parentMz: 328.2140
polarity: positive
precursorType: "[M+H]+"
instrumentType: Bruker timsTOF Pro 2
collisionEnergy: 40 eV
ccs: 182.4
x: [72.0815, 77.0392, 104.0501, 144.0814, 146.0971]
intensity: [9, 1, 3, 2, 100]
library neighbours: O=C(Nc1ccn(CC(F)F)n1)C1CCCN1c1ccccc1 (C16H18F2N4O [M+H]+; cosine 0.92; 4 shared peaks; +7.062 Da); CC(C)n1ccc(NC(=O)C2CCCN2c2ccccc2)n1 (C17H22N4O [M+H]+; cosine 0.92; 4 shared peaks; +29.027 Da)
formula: C18H25N5O
fragments: 146.0971 C10H12N+, 72.0815 C4H10N+
groups: amide, tertiary amine, aniline nitrogen, benzene ring, pyrrolidine, pyrazole
smiles: CN(C)CCn1ccc(NC(=O)C2CCCN2c2ccccc2)n1
